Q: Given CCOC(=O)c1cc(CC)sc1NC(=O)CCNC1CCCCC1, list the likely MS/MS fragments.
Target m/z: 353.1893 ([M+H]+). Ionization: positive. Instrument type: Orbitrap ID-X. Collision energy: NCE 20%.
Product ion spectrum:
Tall [above 30% of base peak]: m/z 112.112 [C7H14N+] / 196.043 [C9H10NO2S+] / 353.189 [C18H29N2O3S+]
Medium [5-30%]: m/z 154.032 [C7H8NOS+] / 154.122 [C9H16NO+] / 200.074 [C9H14NO2S+] / 242.085 [C11H16NO3S+] / 307.148 [C16H23N2O2S+]
